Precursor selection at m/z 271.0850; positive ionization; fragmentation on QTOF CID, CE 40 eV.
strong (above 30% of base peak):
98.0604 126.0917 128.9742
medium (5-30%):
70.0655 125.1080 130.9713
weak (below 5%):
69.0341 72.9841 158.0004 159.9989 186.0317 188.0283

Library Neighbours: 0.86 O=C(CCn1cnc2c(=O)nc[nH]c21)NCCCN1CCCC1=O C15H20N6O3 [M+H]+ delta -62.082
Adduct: [M+H]+
Neutral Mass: 270.0771
Formula: C12H15ClN2O3
Smiles: O=C(NCCCN1CCCC1=O)c1ccc(Cl)o1
